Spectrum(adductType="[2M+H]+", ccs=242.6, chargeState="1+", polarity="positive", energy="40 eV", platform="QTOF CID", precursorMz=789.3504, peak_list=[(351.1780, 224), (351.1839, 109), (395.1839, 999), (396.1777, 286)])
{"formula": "C18H21F3N6O"}
